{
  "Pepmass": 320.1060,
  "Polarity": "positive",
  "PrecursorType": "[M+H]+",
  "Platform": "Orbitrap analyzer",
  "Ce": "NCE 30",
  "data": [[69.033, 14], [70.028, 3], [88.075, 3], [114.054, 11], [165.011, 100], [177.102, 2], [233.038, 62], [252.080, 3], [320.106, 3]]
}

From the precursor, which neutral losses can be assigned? C4H9NO (morpholine) to 233.038
Predicted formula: C15H17N3O3S
So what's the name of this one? N-[3-cyano-4-methyl-5-(morpholin-4-ylcarbonyl)thien-2-yl]cyclopropanecarboxamide
Canonical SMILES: Cc1c(C(=O)N2CCOCC2)sc(NC(=O)C2CC2)c1C#N
